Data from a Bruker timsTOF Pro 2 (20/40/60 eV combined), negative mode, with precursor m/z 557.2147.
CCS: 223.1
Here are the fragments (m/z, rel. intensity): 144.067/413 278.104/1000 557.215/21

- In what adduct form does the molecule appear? [2M-H]-
- Formula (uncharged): C14H17NO5
- For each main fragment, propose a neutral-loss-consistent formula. 278.104 C14H16NO5-, 144.067 C6H10NO3-
- Annotation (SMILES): O=C(Cc1ccc(O)cc1)N1CCC(O)(C(=O)O)CC1
